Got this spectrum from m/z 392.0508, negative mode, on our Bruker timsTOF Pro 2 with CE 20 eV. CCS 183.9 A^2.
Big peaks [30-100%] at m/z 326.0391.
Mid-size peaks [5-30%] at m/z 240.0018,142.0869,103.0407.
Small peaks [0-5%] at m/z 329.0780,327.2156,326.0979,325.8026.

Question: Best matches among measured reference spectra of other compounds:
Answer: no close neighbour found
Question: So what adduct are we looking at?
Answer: [M+HCOO]-
Question: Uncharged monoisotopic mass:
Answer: 347.0532
Question: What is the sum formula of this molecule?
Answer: C14H19BrFNO3
Question: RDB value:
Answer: 5
Question: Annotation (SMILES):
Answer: C(OCC)C(=O)NCC(CO)Cc1cc(Br)ccc1F
